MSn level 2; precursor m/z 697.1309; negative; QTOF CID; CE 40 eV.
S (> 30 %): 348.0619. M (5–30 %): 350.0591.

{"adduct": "[2M-H]-", "formula": "C15H15ClF3NO3"}
